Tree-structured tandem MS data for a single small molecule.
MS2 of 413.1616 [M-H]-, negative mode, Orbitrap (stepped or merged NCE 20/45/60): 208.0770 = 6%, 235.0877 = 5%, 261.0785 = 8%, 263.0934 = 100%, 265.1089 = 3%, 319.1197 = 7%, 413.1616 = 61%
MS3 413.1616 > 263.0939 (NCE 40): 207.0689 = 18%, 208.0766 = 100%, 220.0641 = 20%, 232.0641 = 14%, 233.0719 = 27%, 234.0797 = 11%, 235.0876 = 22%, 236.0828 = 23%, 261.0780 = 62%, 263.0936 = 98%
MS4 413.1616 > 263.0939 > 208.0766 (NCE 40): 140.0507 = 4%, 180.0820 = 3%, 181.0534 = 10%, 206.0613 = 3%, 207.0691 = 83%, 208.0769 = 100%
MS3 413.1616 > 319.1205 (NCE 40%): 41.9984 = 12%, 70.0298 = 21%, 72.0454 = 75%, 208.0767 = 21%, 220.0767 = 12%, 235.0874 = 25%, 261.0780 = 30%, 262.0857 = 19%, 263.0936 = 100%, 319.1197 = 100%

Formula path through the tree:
C24H21N4O3- -(C9H10O2)-> C15H11N4O-
C24H21N4O3- -(C6H6O)-> C18H15N4O2-
formula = C24H22N4O3
smiles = CC(Oc1ccccc1)C(=O)N1CCc2c(nc3cc(-c4ccccc4)[nH]n3c2=O)C1
name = 6-(2-phenoxypropanoyl)-2-phenyl-5,6,7,8-tetrahydropyrazolo[1,5-a]pyrido[3,4-d]pyrimidin-9(1H)-one
